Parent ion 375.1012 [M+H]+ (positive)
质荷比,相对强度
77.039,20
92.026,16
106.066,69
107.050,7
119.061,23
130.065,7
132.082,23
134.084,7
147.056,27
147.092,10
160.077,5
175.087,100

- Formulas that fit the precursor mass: C18H18N2O5S (+0.8 ppm), C17H20ClFO6 (+1.8 ppm), C11H23N2O8PS (+7.1 ppm), C10H15ClN10O4 (-7.2 ppm), C12H16F2N8S2 (+8.5 ppm); 148 CHNOPSFCl formulas within 10 ppm
- Deduce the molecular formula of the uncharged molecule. C18H18N2O5S
- Which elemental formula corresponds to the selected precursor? C18H19N2O5S+
- Note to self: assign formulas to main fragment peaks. 175.087 C10H11N2O+, 147.092 C9H11N2+, 147.056 C8H7N2O+, 132.082 C9H10N+, 119.061 C7H7N2+, 106.066 C7H8N+, 92.026 C6H4O+, 77.039 C6H5+
- Which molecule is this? N-{4-[(2,5-dioxopyrrolidin-1-yl)methyl]phenyl}-4-methoxybenzene-1-sulfonamide
- SMILES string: C1(=O)CCC(=O)N1Cc1ccc(NS(=O)(=O)c2ccc(OC)cc2)cc1
- MS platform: Bruker timsTOF Pro 2
- Collision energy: 60 eV
- CCS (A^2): 193.5
